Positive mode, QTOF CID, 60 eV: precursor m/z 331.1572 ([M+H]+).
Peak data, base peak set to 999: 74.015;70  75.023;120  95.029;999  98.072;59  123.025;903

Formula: C17H19FN4O2
Smiles: Cn1ccc(NC(=O)C2CCN(C(=O)c3ccc(F)cc3)CC2)n1
